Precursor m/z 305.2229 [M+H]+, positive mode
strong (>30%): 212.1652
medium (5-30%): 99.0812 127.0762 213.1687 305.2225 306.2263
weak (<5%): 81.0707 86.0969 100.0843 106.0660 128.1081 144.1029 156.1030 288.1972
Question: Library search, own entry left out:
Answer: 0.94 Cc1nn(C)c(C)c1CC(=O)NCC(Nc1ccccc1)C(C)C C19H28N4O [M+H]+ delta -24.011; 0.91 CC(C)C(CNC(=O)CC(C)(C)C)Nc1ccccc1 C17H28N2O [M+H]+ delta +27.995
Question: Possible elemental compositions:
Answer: C11H28N8S (-0.5 ppm), C18H28N2O2 (+1.8 ppm), C17H33ClO2 (-4.2 ppm), C15H32N2O2S (-9.3 ppm); 9 CHNOPSFCl formulas within 10 ppm
Question: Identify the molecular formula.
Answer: C18H28N2O2
Question: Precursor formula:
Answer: C18H29N2O2+
Question: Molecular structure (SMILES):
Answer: CC(C)C(CNC(=O)C1CCOCC1C)Nc1ccccc1
Question: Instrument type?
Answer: Bruker timsTOF Pro 2
Question: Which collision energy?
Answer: 20/40/60 eV combined
Question: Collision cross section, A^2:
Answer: 177.2
